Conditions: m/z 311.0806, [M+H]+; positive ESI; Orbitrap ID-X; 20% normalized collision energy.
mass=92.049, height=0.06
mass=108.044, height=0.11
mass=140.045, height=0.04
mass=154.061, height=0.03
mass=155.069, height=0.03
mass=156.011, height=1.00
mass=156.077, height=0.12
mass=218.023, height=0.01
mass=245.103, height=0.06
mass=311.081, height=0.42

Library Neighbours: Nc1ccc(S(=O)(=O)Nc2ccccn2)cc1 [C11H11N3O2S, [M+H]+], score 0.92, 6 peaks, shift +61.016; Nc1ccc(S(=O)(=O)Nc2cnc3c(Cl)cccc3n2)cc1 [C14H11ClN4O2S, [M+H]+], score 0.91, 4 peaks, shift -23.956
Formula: C12H14N4O4S
Fragments: 156.077 C6H10N3O2+, 156.011 C6H6NO2S+, 92.049 C6H6N+
Groups: methoxy, aniline nitrogen, sulfonamide, benzene ring, pyrimidine
Name: Sulfadoxine
Smiles: COc1ncnc(NS(=O)(=O)c2ccc(N)cc2)c1OC
